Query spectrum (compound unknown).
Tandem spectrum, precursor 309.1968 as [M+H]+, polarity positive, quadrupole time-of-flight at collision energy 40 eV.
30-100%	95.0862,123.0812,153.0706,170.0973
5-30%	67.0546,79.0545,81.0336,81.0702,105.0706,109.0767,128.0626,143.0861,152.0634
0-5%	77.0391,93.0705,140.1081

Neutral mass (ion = [M+H]+): 309.1968 - 1.0073 = 308.1895 Da.
Candidates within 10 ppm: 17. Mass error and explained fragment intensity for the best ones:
C17H25FN2O2 -1.6 ppm, 57%
C20H24N2O +2.1 ppm, 100%
C10H22F2N8O +3.4 ppm, 97%
Assigned: C20H24N2O; ppm error +2.1; rings + double bonds 10.
Product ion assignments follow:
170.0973 C12H12N+, loss of C8H13NO
153.0706 C12H9+, loss of C8H16N2O
143.0861 C11H11+, loss of C9H14N2O
123.0812 C8H11O+, loss of C12H14N2
95.0862 C7H11+, loss of C13H14N2O
79.0545 C6H7+, loss of C14H18N2O
67.0546 C5H7+, loss of C15H18N2O
Substructure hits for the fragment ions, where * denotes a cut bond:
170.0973 *C(CN)c1ccc2ccccc2c1
153.0706 *CC(*)c1ccc2ccccc2c1
143.0861 *C(*)c1ccc2ccccc2c1
123.0812 *C(=O)C1C2CCCCC21
Spectrum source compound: NCC(NC(=O)C1C2CCCCC21)c1ccc2ccccc2c1, C20H24N2O.
